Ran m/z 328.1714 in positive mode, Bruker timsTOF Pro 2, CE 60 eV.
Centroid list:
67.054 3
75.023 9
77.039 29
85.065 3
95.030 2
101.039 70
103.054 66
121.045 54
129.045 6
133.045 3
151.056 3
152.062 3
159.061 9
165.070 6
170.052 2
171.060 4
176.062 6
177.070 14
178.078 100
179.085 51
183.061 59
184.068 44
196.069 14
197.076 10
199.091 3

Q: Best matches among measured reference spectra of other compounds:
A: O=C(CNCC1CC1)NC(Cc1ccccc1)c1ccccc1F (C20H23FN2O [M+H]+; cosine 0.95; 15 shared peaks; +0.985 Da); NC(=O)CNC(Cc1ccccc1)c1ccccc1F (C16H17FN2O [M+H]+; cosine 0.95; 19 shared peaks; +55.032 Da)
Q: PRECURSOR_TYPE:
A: [M+H]+
Q: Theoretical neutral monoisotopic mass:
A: 327.1635
Q: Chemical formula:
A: C20H22FNO2
Q: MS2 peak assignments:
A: 179.085 C14H11+; 178.078 C11H11FO+; 121.045 C8H6F+; 103.054 C8H7+; 101.039 C8H5+
Q: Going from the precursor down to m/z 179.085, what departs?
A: C6H12FNO2
Q: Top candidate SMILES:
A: O=C(NC(Cc1ccc(F)cc1)c1ccccc1)C1CCOCC1
